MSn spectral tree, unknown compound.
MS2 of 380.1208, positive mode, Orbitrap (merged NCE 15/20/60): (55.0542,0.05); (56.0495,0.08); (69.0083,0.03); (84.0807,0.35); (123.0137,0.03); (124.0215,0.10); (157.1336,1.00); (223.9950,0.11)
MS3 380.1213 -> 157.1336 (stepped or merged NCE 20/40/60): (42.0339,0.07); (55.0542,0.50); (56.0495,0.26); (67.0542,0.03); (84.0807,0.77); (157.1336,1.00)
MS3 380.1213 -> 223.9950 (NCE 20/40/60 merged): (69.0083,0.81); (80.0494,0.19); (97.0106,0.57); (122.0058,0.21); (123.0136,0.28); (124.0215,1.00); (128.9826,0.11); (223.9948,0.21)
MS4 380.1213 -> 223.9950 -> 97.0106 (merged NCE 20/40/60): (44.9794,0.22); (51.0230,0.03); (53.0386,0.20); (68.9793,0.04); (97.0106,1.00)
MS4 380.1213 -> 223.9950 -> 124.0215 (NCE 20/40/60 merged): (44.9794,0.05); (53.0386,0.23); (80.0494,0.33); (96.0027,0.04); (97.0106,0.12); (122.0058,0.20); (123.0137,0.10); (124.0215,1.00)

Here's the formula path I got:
C16H22N5O2S2+ -(C8H5N3OS2)-> C8H17N2O+
C16H22N5O2S2+ -(C8H16N2O)-> C8H6N3OS2+ -(C3HN3OS)-> C5H5S+
Ion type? [M+H]+. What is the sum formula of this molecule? C16H21N5O2S2. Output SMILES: C1CN(C(=O)Nc2nc(-c3sccc3C)ns2)CCC1N(C)C(C)=O.
